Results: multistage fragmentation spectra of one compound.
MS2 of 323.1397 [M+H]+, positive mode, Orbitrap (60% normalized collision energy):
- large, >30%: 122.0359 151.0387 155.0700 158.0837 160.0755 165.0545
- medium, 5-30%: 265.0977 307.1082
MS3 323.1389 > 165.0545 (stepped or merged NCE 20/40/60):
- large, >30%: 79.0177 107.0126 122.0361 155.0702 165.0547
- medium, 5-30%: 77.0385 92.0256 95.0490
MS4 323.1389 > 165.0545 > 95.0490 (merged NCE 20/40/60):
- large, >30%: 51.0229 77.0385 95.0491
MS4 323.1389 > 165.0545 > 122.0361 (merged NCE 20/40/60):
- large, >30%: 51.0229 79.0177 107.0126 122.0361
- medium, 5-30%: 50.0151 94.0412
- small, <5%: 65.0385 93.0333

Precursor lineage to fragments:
C19H19N2O3+ -(C10H10N2)-> C9H9O3+ -(C3H2O2)-> C6H7O+
C19H19N2O3+ -(C10H10N2)-> C9H9O3+ -(C2H3O)-> C7H6O2+
Best-fit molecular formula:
C19H18N2O3
Name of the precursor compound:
3,5-dimethoxy-N-(2-methylquinolin-5-yl)benzamide
Compound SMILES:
COc1cc(OC)cc(C(=O)Nc2cccc3nc(C)ccc23)c1
